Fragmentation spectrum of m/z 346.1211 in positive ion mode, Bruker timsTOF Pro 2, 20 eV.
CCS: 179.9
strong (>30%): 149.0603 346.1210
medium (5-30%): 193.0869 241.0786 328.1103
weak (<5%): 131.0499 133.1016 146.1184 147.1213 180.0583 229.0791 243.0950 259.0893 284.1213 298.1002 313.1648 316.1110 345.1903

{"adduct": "[M+H]+", "neutral_mass": "345.1132", "candidate_formulas": "C14H17F2N3O5 (+0.6 ppm), C19H20ClNO3 (+1.9 ppm), C15H24NO4PS (-7.4 ppm), C12H16F5N3O3 (+7.7 ppm), C8H15F4N9S (+9.0 ppm); 76 CHNOPSFCl formulas within 10 ppm", "formula": "C19H20ClNO3", "fragments": "328.1103 C19H19ClNO2+; 193.0869 C11H13O3+; 149.0603 C9H9O2+", "smiles": "Cc1ccc(C(=O)N2CCOC(c3ccccc3Cl)C2)cc1CO"}
